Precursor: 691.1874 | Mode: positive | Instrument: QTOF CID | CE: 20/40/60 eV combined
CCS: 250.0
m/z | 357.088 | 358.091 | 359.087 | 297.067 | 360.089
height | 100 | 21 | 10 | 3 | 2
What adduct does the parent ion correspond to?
[2M+Na]+
Monoisotopic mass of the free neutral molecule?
334.0987
Empirical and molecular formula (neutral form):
C16H18N2O4S
Ion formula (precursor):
C32H36N4NaO8S2+
What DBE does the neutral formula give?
9
What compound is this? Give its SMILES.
N(C1(C(=O)OC)CCCC1)S(=O)(=O)c1cccc2cccnc12
